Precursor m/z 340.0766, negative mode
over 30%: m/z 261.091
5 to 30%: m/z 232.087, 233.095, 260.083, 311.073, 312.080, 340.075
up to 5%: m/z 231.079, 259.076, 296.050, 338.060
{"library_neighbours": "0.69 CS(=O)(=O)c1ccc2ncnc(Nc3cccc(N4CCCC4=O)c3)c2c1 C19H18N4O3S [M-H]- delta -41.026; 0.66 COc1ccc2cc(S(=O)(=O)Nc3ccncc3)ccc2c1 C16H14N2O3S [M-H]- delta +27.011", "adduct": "[M-H]-", "candidate_formulas": "C17H15N3O3S (+1.4 ppm), C16H17ClFNO4 (+2.5 ppm), C14H22ClF2NS2 (-3.4 ppm), C13H15N3O8 (-6.0 ppm); 85 CHNOPSFCl formulas within 10 ppm", "formula": "C17H15N3O3S", "fragments": "261.091 C16H11N3O-, 260.083 C16H10N3O-, 232.087 C15H10N3-", "smiles": "CS(=O)(=O)c1ccc2ncnc(Nc3ccc4c(c3)COC4)c2c1", "instrument": "Bruker timsTOF Pro 2", "collision_energy": "40 eV", "ccs": "185.1"}
